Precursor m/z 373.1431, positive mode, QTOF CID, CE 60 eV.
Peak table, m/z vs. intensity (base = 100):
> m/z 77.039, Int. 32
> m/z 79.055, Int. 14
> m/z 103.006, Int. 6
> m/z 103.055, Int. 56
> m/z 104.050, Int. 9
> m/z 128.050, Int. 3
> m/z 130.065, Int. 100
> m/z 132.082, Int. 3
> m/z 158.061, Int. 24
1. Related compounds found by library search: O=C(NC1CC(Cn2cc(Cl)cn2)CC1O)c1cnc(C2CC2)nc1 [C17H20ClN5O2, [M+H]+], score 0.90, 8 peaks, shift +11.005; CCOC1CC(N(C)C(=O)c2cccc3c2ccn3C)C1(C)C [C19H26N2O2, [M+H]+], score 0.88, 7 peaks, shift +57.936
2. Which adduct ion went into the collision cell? [M+H]+
3. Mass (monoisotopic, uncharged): 372.1353
4. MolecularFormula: C19H21ClN4O2
5. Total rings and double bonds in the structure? 11
6. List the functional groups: amide; alcohol; nitrile; benzene ring; pyrazole; aryl chloride
7. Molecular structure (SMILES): Cc1cc(C#N)cc(C)c1C(=O)NC1CC(Cn2cc(Cl)cn2)CC1O
8. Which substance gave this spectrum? rac-N-[(1R,2R)-4-[(4-chloro-1H-pyrazol-1-yl)methyl]-2-hydroxycyclopentyl]-4-cyano-2,6-dimethylbenzamide
